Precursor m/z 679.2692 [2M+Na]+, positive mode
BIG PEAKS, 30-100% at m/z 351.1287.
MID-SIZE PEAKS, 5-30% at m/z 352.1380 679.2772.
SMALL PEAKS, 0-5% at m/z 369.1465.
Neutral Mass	328.1399
Formula	C16H19F3N2O2
Instrument	Bruker timsTOF Pro 2
Collision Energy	20 eV
Ccs	261.6
